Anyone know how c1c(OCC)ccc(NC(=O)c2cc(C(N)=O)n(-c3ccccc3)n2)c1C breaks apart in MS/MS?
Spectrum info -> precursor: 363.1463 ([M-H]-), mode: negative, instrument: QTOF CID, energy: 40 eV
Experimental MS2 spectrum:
334.108 (100, C18H14N4O3-), 291.102 (32), 290.096 (12), 215.071 (44), 213.056 (81), 186.066 (16, C10H8N3O-), 173.036 (18), 172.064 (47, C10H8N2O-), 148.040 (39, C8H6NO2-), 143.062 (35, C9H7N2-), 132.044 (39, C8H6NO-), 116.050 (39, C8H6N-)
CCS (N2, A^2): 200.6
